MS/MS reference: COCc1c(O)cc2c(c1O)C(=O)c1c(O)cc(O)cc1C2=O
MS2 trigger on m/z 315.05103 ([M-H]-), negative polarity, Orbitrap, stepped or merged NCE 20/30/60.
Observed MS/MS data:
strong (>30%): 283.02346 315.04929
medium (5-30%): 211.03954 255.02875 227.03429 239.03416 183.04489 254.02100
weak (<5%): 199.03969 297.03881 167.05014 210.03177
